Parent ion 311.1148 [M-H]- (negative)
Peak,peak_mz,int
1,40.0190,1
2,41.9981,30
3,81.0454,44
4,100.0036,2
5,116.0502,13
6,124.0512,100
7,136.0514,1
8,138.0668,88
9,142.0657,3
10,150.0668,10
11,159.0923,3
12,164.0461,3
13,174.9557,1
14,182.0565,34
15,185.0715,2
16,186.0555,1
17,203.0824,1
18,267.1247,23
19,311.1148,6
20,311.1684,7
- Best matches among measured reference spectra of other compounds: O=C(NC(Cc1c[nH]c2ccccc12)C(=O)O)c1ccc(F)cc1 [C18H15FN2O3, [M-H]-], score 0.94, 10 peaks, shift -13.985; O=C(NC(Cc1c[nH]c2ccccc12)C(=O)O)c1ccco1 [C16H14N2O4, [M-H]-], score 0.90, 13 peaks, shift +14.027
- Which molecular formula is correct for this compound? C16H16N4O3
- Peak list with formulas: 267.1247 C15H15N4O-; 182.0565 C7H8N3O3-; 150.0668 C7H8N3O-; 138.0668 C6H8N3O-; 124.0512 C5H6N3O-; 116.0502 C8H6N-; 81.0454 C4H5N2-; 41.9981 CNO-
- What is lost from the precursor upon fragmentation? CO2 (carbon dioxide) to 267.1247
- Annotation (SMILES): Cc1cc(C(=O)NC(Cc2c[nH]c3ccccc23)C(=O)O)n[nH]1
- Instrument: Orbitrap ID-X
- Energy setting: NCE 30
